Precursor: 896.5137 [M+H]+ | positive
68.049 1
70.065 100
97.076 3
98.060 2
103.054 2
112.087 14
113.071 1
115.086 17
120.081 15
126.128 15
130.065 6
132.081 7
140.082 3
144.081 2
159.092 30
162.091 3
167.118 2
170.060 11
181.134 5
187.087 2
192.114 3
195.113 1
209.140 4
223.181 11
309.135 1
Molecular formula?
C47H65N11O7
DBE:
21
Which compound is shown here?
PMX-53
Translate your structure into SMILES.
C(c1c[nH]c2ccccc12)C1NC(=O)C(CC2CCCCC2)NC(=O)C2CCCN2C(=O)C(NC(=O)C(Cc2ccccc2)NC(C)=O)CCCNC(=O)C(CCCN=C(N)N)NC1=O
MS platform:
Orbitrap ID-X
Which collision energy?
60% (normalized)
